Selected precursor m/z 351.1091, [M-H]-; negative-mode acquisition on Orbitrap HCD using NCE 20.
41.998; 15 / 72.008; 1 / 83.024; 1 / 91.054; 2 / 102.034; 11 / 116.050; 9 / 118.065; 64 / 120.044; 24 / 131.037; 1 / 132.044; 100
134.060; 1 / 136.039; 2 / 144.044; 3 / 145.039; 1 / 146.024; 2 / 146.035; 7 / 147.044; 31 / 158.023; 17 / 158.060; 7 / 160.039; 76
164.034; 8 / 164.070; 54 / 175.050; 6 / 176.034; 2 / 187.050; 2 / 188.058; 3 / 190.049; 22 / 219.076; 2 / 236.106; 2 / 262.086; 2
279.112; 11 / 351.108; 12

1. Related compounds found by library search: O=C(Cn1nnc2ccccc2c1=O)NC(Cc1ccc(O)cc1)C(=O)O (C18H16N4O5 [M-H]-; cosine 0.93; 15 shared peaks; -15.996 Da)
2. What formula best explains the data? C18H16N4O4
3. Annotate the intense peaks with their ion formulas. 146.035 C7H4N3O-, 118.065 C8H8N-, 116.050 C8H6N-, 41.998 CNO-
4. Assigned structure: O=C(Cn1nnc2ccccc2c1=O)NC(Cc1ccccc1)C(=O)O
5. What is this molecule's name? (2S)-2-[[2-(4-oxo-1,2,3-benzotriazin-3-yl)acetyl]amino]-3-phenylpropanoic acid
